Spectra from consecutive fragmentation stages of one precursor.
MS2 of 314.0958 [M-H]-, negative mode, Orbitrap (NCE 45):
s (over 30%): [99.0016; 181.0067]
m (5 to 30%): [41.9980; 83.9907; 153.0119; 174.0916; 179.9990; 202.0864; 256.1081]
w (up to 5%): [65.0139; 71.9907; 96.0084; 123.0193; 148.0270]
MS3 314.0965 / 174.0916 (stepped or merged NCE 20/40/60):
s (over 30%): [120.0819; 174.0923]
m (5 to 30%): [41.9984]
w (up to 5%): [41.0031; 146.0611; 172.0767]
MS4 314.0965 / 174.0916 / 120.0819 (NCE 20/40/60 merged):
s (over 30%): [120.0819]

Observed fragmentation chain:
C16H16N3O2S-, minus C5H4N2OS gives C11H12NO-, minus C3H2O gives C8H10N-
Formula: C16H17N3O2S
Smiles: Cc1cc(C)cc(N2CC(C(=O)Nc3nccs3)CC2=O)c1
